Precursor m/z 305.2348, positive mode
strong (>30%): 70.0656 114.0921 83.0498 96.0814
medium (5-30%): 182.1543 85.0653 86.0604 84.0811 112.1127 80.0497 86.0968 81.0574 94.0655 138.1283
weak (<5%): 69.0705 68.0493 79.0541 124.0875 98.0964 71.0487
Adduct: [M+H]+
Formula: C17H28N4O
Fragments: 182.1543 C11H20NO+; 114.0921 C6H12NO+; 112.1127 C7H14N+; 96.0814 C6H10N+; 85.0653 C5H9O+; 84.0811 C5H10N+; 83.0498 C5H7O+; 70.0656 C4H8N+
Groups: tertiary amine
Smiles: Cn1c(CN(CC2CCCO2)C2CCCC2)nnc1C1CC1
Instrument: Bruker timsTOF Pro 2
Collision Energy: 60 eV
